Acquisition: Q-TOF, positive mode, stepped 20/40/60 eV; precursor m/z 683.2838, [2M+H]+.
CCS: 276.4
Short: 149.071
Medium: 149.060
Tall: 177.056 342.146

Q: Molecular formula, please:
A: C18H19N3O4
Q: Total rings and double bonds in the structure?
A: 11
Q: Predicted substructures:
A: carboxylic acid, amide, benzene ring, pyrazole
Q: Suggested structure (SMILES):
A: O=C(NC(C(=O)O)c1ccc2c(c1)CCO2)c1n[nH]c2c1CCCC2
Q: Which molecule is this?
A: 2-(2,3-dihydro-1-benzofuran-5-yl)-2-[(4,5,6,7-tetrahydro-1H-indazol-3-yl)formamido]acetic acid
